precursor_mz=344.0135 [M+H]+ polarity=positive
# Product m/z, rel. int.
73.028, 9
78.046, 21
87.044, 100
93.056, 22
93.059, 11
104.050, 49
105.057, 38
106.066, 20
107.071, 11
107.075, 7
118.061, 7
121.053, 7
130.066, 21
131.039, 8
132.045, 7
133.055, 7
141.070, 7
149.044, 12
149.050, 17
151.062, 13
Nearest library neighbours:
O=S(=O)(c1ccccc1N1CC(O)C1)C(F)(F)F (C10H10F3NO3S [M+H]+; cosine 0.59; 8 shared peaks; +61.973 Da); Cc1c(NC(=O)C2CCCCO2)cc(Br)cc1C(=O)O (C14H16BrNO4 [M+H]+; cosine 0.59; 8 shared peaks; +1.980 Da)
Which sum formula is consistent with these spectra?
C13H14BrNO5
Give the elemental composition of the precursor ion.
C13H15BrNO5+
Fragmentation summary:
105.057 C7H7N+, 104.050 C7H6N+, 87.044 C4H7O2+
Key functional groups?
carboxylic acid, amide, benzene ring, aryl bromide
Write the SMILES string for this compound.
O1CCOCC1C(=O)Nc1cc(Br)cc(C(=O)O)c1C
Chemical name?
5-bromo-3-(1,4-dioxane-2-amido)-2-methylbenzoic acid
MS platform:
Bruker timsTOF Pro 2
Energy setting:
60 eV
CCS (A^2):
171.2
